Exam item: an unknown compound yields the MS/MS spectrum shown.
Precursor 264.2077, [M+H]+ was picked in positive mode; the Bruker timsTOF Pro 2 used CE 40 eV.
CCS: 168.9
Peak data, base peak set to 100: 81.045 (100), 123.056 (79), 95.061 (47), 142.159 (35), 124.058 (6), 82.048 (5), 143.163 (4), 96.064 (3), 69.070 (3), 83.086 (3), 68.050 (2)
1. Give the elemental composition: C15H25N3O
2. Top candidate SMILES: CC(C)C1CCCN(C(=O)CCc2c[nH]cn2)CC1
